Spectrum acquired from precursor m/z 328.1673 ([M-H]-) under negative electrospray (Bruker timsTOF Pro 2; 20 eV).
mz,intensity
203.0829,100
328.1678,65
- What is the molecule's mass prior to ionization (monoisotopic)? 329.1739
- Which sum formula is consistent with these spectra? C18H23N3O3
- Which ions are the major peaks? 203.0829 C11H11N2O2-
- Identify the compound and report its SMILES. C(CNC(=O)c1cccc(C)c1)NC(=O)c1cc(C(C)CC)no1
